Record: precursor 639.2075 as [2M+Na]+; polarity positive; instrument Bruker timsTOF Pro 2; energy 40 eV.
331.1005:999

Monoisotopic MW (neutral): 308.1096
MolecularFormula: C11H15F3N4O3
Structure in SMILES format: Cn1cc(NC(=O)NC2(CO)CCOC2)c(C(F)(F)F)n1
